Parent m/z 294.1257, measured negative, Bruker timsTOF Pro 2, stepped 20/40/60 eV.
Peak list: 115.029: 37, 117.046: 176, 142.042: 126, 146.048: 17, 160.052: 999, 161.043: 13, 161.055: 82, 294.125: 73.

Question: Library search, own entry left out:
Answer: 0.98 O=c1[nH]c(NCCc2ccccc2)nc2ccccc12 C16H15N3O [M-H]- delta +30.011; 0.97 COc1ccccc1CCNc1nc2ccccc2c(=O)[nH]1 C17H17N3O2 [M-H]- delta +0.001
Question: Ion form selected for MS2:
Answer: [M-H]-
Question: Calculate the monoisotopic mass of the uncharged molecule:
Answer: 295.1321
Question: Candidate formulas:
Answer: C15H22NO3P (-2.6 ppm), C8H19FN7O2P (+2.7 ppm), C17H17N3O2 (+3.0 ppm); 22 CHNOPSFCl formulas within 10 ppm
Question: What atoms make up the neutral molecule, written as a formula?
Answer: C17H17N3O2
Question: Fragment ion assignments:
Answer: 160.052 C8H6N3O-, 142.042 C8H4N3-, 117.046 C7H5N2-
Question: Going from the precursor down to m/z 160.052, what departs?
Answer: C9H10O
Question: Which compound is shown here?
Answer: 2-{[2-(4-methoxyphenyl)ethyl]amino}-3,4-dihydroquinazolin-4-one
Question: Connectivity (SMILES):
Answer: COc1ccc(CCNc2nc3ccccc3c(=O)[nH]2)cc1
